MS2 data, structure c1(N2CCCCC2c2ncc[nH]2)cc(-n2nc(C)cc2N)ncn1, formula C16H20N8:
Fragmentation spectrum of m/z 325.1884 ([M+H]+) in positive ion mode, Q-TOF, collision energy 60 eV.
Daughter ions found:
S (above 30% of base peak):
81.0455, 119.0611, 120.0561, 147.0672, 148.0750, 149.0956, 171.0673, 176.1069, 185.0831, 229.1202, 257.1513
M (5-30%):
107.0611, 132.0560, 135.0923, 161.0831, 202.1095
Ion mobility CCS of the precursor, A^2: 180.1
